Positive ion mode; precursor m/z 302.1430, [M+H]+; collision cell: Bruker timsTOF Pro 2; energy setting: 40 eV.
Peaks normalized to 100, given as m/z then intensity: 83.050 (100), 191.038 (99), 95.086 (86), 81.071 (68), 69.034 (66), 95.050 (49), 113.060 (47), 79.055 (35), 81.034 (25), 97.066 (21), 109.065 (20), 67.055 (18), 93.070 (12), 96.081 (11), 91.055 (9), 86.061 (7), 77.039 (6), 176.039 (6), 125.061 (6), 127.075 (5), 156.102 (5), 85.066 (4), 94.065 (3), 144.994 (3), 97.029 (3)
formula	C14H23NO4S
smiles	CC1=C(C)CN(S(=O)(=O)CC2CC3COCC3O2)CC1
